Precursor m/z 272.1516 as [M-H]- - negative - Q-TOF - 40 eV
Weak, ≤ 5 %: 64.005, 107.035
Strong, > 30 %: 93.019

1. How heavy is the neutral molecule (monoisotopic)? 273.1590
2. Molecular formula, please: C14H19N5O
3. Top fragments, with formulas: 107.035 C4H3N4-; 93.019 C3HN4-
4. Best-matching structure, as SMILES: N#Cc1ncn(CC(=O)NC2CC2C2CCCCC2)n1
